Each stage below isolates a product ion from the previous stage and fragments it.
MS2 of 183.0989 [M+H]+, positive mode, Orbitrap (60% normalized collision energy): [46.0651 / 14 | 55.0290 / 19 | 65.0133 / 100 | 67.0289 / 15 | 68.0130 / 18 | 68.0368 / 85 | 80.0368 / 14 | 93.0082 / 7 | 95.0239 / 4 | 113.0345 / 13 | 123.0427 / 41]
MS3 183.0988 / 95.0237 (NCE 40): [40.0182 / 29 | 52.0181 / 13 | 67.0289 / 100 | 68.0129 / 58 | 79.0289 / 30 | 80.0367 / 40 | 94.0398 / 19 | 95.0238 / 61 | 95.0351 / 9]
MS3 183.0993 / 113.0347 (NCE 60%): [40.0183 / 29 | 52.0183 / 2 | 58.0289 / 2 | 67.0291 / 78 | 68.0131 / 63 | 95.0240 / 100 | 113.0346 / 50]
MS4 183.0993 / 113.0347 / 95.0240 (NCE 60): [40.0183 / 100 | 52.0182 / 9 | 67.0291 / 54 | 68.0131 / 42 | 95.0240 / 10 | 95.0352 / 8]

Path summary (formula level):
C6H11N6O+, minus C2H8N4 gives C4H3N2O+
Which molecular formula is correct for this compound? C6H10N6O. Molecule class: Organic acids and derivatives > Carboxylic acids and derivatives > Carboxylic acid derivatives. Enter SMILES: CN(C)N=Nc1nc[nH]c1C(N)=O. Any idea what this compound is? dacarbazine.
